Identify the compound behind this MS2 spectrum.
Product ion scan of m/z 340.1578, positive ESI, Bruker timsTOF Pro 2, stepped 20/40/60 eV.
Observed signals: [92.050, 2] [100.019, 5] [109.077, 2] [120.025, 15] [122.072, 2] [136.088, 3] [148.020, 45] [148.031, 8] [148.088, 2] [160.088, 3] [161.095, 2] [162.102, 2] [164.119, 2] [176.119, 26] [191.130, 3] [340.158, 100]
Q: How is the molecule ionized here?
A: [M+H]+
Q: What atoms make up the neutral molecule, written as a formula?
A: C18H18FN5O
Q: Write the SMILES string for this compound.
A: N#Cc1c(F)cccc1C(=O)N1CCCC(c2n[nH]c(C3CC3)n2)C1
